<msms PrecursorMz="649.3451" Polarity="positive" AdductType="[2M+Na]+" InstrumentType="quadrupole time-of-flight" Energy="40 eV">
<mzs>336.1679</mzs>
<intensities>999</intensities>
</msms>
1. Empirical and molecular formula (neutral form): C18H23N3O2
